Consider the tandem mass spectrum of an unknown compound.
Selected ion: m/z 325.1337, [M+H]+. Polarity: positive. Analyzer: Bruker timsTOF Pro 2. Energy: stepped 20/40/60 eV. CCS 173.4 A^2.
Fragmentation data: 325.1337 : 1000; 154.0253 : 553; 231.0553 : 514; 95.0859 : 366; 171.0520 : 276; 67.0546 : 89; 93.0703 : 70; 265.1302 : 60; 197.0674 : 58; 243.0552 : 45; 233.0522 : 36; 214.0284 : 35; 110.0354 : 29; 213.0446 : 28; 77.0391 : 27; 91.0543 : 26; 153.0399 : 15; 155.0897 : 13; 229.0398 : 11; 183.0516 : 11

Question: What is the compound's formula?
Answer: C14H20N4O3S
Question: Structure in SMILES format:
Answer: Cc1[nH]nc(C(=O)N2CCSC3(CCCCC3)C2)c1[N+](=O)[O-]
